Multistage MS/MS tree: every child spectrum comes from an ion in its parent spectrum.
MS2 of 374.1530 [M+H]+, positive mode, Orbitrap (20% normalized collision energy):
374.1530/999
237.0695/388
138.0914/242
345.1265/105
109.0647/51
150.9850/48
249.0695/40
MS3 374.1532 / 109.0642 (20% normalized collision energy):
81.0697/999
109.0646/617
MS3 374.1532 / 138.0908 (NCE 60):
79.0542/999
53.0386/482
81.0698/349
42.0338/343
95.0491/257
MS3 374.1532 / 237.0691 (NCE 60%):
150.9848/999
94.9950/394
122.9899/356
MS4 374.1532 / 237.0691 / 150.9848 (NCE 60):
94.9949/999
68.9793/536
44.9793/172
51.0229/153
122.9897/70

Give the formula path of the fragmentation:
C19H24N3O3S+, minus C12H15N3O2S gives C7H9O+
C19H24N3O3S+, minus C11H12N2O2S gives C8H12NO+
C19H24N3O3S+, minus C8H11NO gives C11H13N2O2S+, minus C4H10N2 gives C7H3O2S+
Which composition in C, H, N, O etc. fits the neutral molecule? C19H23N3O3S. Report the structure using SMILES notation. O=C(c1cc2occc2s1)N1CCN(C(=O)C2CC23CCNCC3)CC1.
